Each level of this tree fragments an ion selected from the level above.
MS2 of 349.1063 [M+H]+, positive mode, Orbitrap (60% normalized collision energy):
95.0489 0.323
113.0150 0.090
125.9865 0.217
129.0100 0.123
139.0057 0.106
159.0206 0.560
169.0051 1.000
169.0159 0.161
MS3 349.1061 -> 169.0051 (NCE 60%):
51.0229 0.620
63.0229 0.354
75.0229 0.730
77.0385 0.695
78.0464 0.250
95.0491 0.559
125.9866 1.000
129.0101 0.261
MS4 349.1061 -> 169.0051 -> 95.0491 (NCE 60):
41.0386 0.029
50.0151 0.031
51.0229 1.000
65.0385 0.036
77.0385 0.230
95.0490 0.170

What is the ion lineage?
C16H18ClN4O3+ -(C8H12N4O)-> C8H6ClO2+
1. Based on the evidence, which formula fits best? C16H17ClN4O3
2. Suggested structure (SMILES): COc1cc(C(=O)NC2CCN(c3cc(=O)[nH]cn3)C2)ccc1Cl
